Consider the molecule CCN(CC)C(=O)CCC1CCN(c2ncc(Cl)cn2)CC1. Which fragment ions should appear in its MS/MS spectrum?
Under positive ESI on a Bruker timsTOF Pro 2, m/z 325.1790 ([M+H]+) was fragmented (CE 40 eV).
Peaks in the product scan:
# over 30%
74.097 [C4H12N+]	142.018 [C5H5ClN3+]
# 5 to 30%
72.045 [C3H6NO+]	95.086 [C7H11+]	100.077 [C5H10NO+]	130.017 [C4H5ClN3+]	156.033 [C6H7ClN3+]	168.033 [C7H7ClN3+]	184.170 [C11H22NO+]	208.064 [C10H11ClN3+]	234.080 [C12H13ClN3+]	252.090 [C12H15ClN3O+]
# up to 5%
105.071 [C8H9+]
